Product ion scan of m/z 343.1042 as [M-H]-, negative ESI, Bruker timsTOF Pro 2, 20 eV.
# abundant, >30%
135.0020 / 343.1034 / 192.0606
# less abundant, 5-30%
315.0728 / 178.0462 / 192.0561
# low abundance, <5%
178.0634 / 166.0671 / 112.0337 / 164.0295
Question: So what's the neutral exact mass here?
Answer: 344.1107
Question: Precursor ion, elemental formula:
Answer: C17H16FN4OS-
Question: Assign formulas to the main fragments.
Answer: 315.0728 C15H12FN4OS-, 192.0606 C9H10N3S-, 135.0020 C6H3N2S-
Question: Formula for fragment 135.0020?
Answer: C6H3N2S-
Question: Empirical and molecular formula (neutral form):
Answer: C17H17FN4OS
Question: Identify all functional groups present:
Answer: amide, benzene ring, thiophene, pyrimidine, aryl fluoride
Question: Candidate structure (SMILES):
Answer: CCN(CC(=O)NCc1ccc(F)cc1)c1ncnc2ccsc12
